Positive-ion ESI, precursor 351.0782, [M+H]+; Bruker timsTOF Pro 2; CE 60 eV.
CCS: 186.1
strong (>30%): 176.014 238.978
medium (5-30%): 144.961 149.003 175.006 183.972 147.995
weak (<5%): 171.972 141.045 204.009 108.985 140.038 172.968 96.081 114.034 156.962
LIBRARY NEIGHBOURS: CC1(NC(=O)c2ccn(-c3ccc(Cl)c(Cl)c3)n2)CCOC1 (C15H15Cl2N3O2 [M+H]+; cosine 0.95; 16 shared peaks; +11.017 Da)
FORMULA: C16H16Cl2N4O
RDBE: 10
SMILES: O=C(c1ccn(-c2ccc(Cl)cc2Cl)n1)N1CC2CCC(C1)N2
